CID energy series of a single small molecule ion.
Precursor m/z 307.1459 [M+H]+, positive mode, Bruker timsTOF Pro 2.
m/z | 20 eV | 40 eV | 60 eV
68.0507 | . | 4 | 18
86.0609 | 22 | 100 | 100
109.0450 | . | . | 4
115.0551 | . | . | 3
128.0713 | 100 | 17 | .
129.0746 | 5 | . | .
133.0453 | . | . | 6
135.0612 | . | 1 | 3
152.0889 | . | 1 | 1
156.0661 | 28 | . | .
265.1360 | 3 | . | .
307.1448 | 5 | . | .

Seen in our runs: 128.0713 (C6H10NO2+) tops the low-energy scan, 86.0609 (C4H8NO+) tops the high-energy scan.
Formula	C16H19FN2O3
Smiles	CC(=O)N1CC(O)CC1C(=O)NC1(c2ccccc2F)CC1
Name	(2R,4R)-1-acetyl-N-[1-(2-fluorophenyl)cyclopropyl]-4-hydroxypyrrolidine-2-carboxamide
